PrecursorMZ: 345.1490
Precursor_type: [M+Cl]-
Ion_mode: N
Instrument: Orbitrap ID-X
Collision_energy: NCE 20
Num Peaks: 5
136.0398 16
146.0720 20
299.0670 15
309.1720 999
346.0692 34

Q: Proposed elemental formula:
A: C18H22N4O
Q: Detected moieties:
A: amide; benzene ring; imidazole
Q: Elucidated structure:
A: CC(C)CC(C(=O)NCc1nc2ccccc2[nH]1)n1cccc1
Q: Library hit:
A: N-(1H-benzimidazol-2-ylmethyl)-4-methyl-2-(1H-pyrrol-1-yl)pentanamide
